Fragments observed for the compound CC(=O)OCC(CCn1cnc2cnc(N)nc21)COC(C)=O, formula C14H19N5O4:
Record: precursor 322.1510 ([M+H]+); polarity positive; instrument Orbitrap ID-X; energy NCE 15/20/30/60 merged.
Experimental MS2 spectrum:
43.0177  14.4 C2H3O+; 57.0695  3.1 C4H9+; 67.0539  9.6 C5H7+; 85.0646  3.3 C5H9O+; 109.0504  4.7; 136.0615  60.1 C5H6N5+; 145.0858  6.4 C7H13O3+; 148.0613  7.1 C6H6N5+; 186.0770  2.9 C9H8N5+; 202.1087  4.8 C10H12N5+
262.1295  14.7 C12H16N5O2+; 280.1403  12.7 C12H18N5O3+; 322.1507  100.0 C14H20N5O4+
